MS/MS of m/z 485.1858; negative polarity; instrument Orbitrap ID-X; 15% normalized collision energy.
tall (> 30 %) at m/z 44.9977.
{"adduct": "[M+HCOO]-", "candidate_formulas": "C19H31ClF2N2O5 (-3.1 ppm), C23H25FN4O4 (+3.7 ppm), C15H26F6N4O4 (+4.0 ppm), C13H23F3N10O4 (+4.6 ppm), C21H35Cl2FO4 (-4.6 ppm); 85 CHNOPSFCl formulas within 5 ppm", "formula": "C23H25FN4O4", "smiles": "COc1cc(OC)cc(C2(F)CCN(C(=O)c3ccc(=O)n(-c4cnn(C)c4)c3)CC2)c1"}
